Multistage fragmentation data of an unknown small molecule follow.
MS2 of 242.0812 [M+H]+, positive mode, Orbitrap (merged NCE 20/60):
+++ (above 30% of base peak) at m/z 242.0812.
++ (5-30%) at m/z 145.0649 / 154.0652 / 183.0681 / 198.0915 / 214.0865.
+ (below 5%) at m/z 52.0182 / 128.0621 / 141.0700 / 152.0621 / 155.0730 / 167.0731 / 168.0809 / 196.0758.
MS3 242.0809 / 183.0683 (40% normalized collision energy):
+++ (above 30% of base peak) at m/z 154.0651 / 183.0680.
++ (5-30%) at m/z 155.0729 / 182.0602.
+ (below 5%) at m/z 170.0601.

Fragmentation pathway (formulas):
C14H12NO3+, minus C2H3O2 gives C12H9NO+
Elemental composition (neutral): C14H11NO3
Structure, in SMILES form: O=C(O)c1cncc(-c2ccc3c(c2)CCO3)c1
